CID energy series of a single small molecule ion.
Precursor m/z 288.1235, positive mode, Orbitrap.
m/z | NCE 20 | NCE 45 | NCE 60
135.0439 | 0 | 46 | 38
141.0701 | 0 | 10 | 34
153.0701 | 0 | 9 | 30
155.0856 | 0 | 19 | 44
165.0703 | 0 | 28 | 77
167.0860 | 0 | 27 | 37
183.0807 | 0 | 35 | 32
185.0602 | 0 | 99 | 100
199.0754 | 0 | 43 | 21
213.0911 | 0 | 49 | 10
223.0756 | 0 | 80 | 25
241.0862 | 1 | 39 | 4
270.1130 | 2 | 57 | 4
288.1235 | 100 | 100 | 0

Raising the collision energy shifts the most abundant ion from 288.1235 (C16H18NO4+) to 185.0602 (C12H9O2+).
Question: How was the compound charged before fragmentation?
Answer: [M+H]+
Question: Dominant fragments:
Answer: 270.1130 C16H16NO3+, 241.0862 C15H13O3+, 223.0756 C15H11O2+, 213.0911 C14H13O2+, 199.0754 C13H11O2+, 185.0602 C12H9O2+, 183.0807 C13H11O+, 167.0860 C13H11+
Question: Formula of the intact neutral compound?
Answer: C16H17NO4
Question: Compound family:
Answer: Organoheterocyclic compounds > Benzazepines
Question: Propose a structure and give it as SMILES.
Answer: C12CN(Cc3cc4c(cc31)OCO4)C1CC(O)C(O)C=C21
Question: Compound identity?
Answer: Hippagine
